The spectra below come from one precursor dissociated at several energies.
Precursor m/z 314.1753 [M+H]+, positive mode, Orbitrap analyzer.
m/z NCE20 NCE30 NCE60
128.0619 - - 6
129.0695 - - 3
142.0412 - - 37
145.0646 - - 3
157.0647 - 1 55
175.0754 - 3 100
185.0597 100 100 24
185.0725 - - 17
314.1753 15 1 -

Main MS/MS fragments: 185.0597 C12H9O2+; 157.0647 C11H9O+; 142.0412 C10H6O+
Composition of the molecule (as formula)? C19H23NO3
Can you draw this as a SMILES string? COCC1CCN(C(=O)c2ccc3ccc(OC)cc3c2)CC1
